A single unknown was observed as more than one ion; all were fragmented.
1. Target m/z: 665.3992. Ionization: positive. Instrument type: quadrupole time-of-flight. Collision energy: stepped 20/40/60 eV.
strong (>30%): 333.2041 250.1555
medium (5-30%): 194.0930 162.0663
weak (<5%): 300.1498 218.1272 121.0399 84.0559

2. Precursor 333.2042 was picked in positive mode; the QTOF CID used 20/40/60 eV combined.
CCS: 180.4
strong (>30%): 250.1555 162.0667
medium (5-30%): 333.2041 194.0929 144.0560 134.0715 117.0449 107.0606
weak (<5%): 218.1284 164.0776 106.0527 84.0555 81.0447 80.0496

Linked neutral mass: 332.1960 from 665.3992 as [2M+H]+, 332.1969 from 333.2042 as [M+H]+
FORMULA	C16H24N6O2
FRAGMENTS	from the [M+H]+ precursor, 250.1555 C13H20N3O2+; 194.0929 C9H12N3O2+; 162.0667 C8H8N3O+; 144.0560 C8H6N3+; 117.0449 C7H5N2+
SMILES	c1nnc(C2CC(OC)CN2c2cncc(OCC(C)C)n2)n1C
